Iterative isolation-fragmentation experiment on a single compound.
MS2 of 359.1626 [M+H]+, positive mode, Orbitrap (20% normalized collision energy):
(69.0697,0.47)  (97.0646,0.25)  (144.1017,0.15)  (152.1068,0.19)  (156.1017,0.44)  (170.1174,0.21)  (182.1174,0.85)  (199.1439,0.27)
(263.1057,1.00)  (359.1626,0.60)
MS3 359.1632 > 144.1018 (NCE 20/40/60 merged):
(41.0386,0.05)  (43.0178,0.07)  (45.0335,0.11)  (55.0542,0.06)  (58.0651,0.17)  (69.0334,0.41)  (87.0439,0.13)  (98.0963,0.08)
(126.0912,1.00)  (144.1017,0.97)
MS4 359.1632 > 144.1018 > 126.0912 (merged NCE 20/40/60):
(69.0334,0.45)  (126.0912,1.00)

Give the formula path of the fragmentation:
C16H27N2O5S+ -(C9H13NO3S)-> C7H14NO2+ -(H2O)-> C7H12NO+
Question: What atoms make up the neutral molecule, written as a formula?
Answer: C16H26N2O5S
Question: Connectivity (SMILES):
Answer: CCC1C(C(=O)O)CCN1S(=O)(=O)C1CN(C(=O)C2CCCC2)C1
